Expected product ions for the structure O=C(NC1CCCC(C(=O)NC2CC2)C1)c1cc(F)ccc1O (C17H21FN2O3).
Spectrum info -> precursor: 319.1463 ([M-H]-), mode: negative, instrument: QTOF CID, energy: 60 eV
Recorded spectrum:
91.0195 38
109.0116 2
111.0256 100
124.0767 9
136.0209 9
180.0464 4
Ion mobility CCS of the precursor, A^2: 173.2
